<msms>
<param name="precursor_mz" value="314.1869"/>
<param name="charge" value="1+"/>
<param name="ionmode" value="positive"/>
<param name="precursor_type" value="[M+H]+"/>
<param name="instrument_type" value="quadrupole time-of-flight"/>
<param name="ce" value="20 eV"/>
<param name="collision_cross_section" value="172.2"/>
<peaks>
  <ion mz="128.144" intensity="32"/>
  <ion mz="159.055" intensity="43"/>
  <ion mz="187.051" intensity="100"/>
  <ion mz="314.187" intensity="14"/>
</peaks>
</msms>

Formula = C18H23N3O2
Groups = amide; benzene ring
Smiles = c1ccc2cnn(CC(=O)N3CCCC(CC)CC3)c(=O)c2c1
Name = 2-[2-(4-ethylazepan-1-yl)-2-oxoethyl]-1,2-dihydrophthalazin-1-one
